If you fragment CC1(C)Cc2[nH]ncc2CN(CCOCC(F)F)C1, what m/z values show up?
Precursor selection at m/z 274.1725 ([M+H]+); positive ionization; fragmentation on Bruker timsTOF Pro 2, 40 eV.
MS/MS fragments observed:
BIG PEAKS [above 30% of base peak]: 95.061 109.077 149.108 151.124
MID-SIZE PEAKS [5-30%]: 84.082 [C5H10N+] 121.077 134.084
SMALL PEAKS [below 5%]: 80.050 83.061 [C4H7N2+] 93.058 [C6H7N+] 94.066 [C6H8N+] 107.061 [C6H7N2+] 107.073 [C7H9N+] 108.081 [C7H10N+] 117.058 [C5H8FNO+] 119.061 122.097 132.081 [C6H11FNO+] 133.077 137.108
CCS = 156.3
